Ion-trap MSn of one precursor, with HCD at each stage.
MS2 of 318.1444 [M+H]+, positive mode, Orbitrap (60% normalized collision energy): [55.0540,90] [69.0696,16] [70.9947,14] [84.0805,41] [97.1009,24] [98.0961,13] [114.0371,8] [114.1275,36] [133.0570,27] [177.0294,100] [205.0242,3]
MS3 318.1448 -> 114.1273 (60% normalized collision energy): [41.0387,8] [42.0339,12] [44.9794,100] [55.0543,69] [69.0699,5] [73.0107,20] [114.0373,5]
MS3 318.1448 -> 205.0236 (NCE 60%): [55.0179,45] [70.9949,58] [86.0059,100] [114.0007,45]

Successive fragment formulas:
C14H22F2N3OS+ -(C7H6F2N2OS)-> C7H16N+
C14H22F2N3OS+ -(C7H15N)-> C7H7F2N2OS+
Formula: C14H21F2N3OS
Smiles: CC1CCCN(C(=O)Cc2csc(NCC(F)F)n2)C1C
